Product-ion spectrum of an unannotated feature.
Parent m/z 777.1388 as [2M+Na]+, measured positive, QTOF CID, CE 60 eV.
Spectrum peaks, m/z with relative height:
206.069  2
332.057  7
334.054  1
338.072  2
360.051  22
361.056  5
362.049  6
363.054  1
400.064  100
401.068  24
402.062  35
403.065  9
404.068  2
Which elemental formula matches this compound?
C18H14ClF2N3O2
Annotated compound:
5-chloro-2-(difluoromethoxy)-N-(4-methyl-1-phenyl-1H-pyrazol-3-yl)benzamide
Identify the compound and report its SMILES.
Cc1cn(-c2ccccc2)nc1NC(=O)c1cc(Cl)ccc1OC(F)F
